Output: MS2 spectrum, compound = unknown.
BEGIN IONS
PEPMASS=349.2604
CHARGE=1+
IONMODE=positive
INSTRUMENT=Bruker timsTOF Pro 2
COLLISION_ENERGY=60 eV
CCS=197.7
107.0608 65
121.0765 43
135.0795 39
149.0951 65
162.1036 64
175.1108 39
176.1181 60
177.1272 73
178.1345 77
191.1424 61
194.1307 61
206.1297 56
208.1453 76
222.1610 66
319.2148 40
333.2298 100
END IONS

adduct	[M+H]+
formula	C19H32N4O2
smiles	COCc1cc(N2CCN(CC3CCOC3)CC2)nc(C(C)(C)C)n1
